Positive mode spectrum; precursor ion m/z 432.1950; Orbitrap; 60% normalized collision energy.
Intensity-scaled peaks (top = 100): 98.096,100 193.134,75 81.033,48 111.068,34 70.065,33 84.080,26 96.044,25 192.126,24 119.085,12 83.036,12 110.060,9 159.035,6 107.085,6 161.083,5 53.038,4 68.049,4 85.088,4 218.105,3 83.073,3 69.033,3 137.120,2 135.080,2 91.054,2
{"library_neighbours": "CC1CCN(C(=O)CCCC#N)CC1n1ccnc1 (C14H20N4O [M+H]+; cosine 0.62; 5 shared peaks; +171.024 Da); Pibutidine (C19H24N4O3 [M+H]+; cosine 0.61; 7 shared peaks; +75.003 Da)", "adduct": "[M+H]+", "formula": "C22H29N3O4S", "diagnostic_ions": "84.080 = tetrahydropyridinium (piperidine type)", "class": "Organic oxygen compounds > Organooxygen compounds > Ethers", "smiles": "O=C(C[S+]([O-])Cc1ccco1)NCC=CCOc1cc(CN2CCCCC2)ccn1", "name": "lafutidine"}
